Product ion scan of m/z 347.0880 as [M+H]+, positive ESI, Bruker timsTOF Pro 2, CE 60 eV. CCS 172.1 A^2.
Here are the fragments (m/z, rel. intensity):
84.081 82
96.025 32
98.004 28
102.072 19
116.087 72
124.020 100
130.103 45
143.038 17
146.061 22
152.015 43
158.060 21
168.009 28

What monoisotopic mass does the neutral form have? 346.0799
Peak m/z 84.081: C5H10N+
Which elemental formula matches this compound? C14H16F2N2O4S
Suggested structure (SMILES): O=c1[nH]c2cc(F)c(S(=O)(=O)N3CCCC(CCF)C3)cc2o1
